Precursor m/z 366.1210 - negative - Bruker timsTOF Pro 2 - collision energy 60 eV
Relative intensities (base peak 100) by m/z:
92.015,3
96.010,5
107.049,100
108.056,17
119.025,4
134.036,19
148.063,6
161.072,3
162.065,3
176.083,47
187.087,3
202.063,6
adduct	[M-H]-
neutral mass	367.1281
precursor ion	C18H16N5O4-
fragments	202.063 C10H8N3O2-; 176.083 C9H10N3O-; 134.036 C6H4N3O-; 119.025 C6H3N2O-; 108.056 C5H6N3-
formula	C18H17N5O4
rdbe	13
groups	amide; pyridine; furan
smiles	O=C(CCc1nc(-c2ccoc2)no1)Nc1ccc(NC(=O)C2CC2)nc1
